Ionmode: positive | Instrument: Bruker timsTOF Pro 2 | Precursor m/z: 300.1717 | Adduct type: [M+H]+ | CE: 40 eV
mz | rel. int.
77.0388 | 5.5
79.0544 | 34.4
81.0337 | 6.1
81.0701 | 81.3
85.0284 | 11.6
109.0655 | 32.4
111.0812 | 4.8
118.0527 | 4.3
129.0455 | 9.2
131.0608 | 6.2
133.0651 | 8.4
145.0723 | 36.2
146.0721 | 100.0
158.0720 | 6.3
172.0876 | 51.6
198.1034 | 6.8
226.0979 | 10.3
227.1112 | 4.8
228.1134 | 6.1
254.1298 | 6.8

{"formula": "C17H21N3O2", "smiles": "CCOC1CC(Nc2ncnc3ccccc23)C12CCCO2"}
